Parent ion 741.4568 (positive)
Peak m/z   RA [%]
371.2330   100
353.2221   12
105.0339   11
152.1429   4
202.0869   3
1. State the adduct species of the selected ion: [2M+H]+
2. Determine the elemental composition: C22H30N2O3
3. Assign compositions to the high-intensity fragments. 371.2330 C22H31N2O3+; 353.2221 C22H29N2O2+; 152.1429 C10H18N+; 105.0339 C7H5O+
4. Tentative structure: O=C(c1ccccc1)N1CCC(C(=O)N2CCC(O)C(C3CCCC3)C2)C1
5. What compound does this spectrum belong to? rac-(3R,4R)-1-(1-benzoylpyrrolidine-3-carbonyl)-3-cyclopentylpiperidin-4-ol
6. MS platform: Bruker timsTOF Pro 2
7. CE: 20/40/60 eV combined
8. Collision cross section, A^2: 282.9
